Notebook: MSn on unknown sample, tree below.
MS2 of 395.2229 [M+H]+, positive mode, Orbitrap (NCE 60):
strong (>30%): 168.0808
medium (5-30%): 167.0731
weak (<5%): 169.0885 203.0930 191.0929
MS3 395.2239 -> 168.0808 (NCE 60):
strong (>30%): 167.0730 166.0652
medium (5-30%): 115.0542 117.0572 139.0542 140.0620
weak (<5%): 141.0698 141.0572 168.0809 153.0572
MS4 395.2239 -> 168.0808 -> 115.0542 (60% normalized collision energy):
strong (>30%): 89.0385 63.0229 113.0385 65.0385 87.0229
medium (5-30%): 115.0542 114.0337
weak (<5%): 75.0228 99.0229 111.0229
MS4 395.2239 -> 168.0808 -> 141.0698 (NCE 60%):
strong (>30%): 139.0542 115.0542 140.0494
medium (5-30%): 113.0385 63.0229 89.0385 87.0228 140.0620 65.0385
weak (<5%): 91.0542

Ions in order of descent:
C26H27N4+ -(C14H17N3)-> C12H10N+ -(C3H3N)-> C9H7+
C26H27N4+ -(C14H17N3)-> C12H10N+ -(CHN)-> C11H9+
1. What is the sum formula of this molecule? C26H26N4
2. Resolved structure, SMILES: c1ccc(-c2ccc(CNCCNCc3ccc(-c4ccccn4)cc3)cc2)nc1
